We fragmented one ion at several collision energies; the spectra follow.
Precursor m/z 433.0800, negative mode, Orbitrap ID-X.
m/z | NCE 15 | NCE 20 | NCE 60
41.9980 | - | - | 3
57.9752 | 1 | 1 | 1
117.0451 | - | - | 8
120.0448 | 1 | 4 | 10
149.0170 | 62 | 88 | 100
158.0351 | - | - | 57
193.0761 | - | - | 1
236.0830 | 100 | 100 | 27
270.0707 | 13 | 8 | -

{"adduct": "[M-H]-", "formula": "C22H18N4O2S2", "smiles": "O=C(NC(=S)Nc1ccccc1NC(=S)NC(=O)c1ccccc1)c1ccccc1", "name": "N-[[2-(benzoylcarbamothioylamino)phenyl]carbamothioyl]benzamide"}
